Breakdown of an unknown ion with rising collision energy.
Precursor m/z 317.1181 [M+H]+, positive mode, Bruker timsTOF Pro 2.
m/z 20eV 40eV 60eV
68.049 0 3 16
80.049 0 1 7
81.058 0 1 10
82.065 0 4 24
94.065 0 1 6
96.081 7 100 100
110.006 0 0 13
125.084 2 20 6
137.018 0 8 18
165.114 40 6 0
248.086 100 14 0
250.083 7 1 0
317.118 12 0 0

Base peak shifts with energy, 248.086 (C12H14N3OS+) first, then 96.081 (C6H10N+) at the top of the ramp.
Q: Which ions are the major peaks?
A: 248.086 C12H14N3OS+, 165.114 C8H13N4+, 137.018 C6H5N2S+, 110.006 C5H4NS+, 96.081 C6H10N+, 82.065 C5H8N+, 81.058 C5H7N+, 68.049 C4H6N+
Q: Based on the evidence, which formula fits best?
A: C14H16N6OS
Q: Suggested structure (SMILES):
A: N#Cc1ccsc1NC(=O)CN1CCCC1Cn1cncn1
Q: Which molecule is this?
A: N-(3-cyanothiophen-2-yl)-2-{2-[(1H-1,2,4-triazol-1-yl)methyl]pyrrolidin-1-yl}acetamide
